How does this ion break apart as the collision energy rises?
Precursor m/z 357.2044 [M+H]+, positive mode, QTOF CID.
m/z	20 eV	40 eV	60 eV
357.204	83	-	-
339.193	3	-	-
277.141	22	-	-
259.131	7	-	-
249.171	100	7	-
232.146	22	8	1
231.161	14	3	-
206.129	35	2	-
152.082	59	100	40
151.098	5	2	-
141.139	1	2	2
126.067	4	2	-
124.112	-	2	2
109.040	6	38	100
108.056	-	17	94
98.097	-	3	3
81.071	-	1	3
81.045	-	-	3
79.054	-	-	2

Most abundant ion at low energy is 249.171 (C13H21N4O+); at high energy it is 109.040 (C5H5N2O+).
1. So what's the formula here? C18H24N6O2
2. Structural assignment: Cc1cn[nH]c1C(=O)N1CCN(C(=O)c2[nH]ncc2C)C2CCCCC21
